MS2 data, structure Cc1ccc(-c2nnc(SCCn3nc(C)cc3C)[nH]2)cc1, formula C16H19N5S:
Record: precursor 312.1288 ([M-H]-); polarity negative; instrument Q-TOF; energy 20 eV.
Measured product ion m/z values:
190.045 <100%> [C9H8N3S-]
216.060 <91%> [C11H10N3S-]
312.129 <88%> [C16H18N5S-]
95.062 <26%> [C5H7N2-]
189.036 <4%> [C9H7N3S-]
